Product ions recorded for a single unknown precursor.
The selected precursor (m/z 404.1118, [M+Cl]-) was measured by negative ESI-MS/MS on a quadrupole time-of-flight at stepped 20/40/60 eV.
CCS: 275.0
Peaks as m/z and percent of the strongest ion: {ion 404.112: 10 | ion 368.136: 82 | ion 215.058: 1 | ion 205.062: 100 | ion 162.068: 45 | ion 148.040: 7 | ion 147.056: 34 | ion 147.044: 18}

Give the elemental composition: C18H19N5O4. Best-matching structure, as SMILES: Cn1nc(-c2ccco2)cc1NC(=O)NCc1cccc(OCC(N)=O)c1.
